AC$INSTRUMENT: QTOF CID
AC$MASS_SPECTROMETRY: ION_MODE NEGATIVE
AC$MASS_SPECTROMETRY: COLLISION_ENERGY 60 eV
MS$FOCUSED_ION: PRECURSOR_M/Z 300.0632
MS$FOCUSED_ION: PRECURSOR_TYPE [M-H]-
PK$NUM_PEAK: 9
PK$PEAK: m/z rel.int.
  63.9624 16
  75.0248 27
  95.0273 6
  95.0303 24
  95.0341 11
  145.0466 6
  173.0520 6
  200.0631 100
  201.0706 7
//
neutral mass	301.0697
formula	C12H13F2N3O2S
rdbe	7
name	1-(2,6-difluorophenyl)-N-(3,5-dimethyl-1H-pyrazol-4-yl)methanesulfonamide
smiles	Cc1n[nH]c(C)c1NS(=O)(=O)Cc1c(F)cccc1F
